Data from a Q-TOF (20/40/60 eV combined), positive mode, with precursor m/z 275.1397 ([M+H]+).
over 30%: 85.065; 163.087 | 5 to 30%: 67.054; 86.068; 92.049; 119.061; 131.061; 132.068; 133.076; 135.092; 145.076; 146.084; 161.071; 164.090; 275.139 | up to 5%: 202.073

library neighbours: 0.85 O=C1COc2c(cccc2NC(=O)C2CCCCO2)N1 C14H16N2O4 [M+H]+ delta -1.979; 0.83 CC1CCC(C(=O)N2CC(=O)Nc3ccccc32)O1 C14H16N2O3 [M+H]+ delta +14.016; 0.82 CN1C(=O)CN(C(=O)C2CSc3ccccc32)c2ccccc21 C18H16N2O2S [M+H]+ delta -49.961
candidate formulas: C15H18N2O3 (+2.5 ppm), C13H23O4P (-3.5 ppm), C11H22F3O2P (+5.4 ppm); 19 CHNOPSFCl formulas within 10 ppm
formula: C15H18N2O3
fragments: 163.087 C9H11N2O+, 161.071 C9H9N2O+, 146.084 C9H10N2+, 145.076 C9H9N2+, 133.076 C8H9N2+, 92.049 C6H6N+, 85.065 C5H9O+, 67.054 C5H7+
smiles: CC1CCC(C(=O)N2CC(=O)N(C)c3ccccc32)O1
